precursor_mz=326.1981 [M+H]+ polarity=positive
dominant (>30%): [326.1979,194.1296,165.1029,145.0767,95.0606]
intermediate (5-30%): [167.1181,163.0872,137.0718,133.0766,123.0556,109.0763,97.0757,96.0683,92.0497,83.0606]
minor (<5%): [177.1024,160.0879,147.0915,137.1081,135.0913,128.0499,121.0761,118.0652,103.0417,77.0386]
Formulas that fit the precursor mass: C10H25ClFN9 (+0.8 ppm), C18H23N5O (+1.7 ppm), C15H29F2NO2S (+6.5 ppm), C16H33Cl2NO (-9.5 ppm); 21 CHNOPSFCl formulas within 10 ppm
Formula: C18H23N5O
What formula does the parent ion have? C18H24N5O+
Main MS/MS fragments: 194.1296 C10H16N3O+; 165.1029 C9H13N2O+; 145.0767 C9H9N2+; 133.0766 C8H9N2+; 95.0606 C5H7N2+
Connectivity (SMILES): Cn1ccnc1C1OCCCC1NCc1nc2ccccc2n1C
Compound: (2S,3S)-N-[(1-methyl-1H-1,3-benzodiazol-2-yl)methyl]-2-(1-methyl-1H-imidazol-2-yl)oxan-3-amine
Instrument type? Bruker timsTOF Pro 2
Energy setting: stepped 20/40/60 eV
CCS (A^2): 175.4
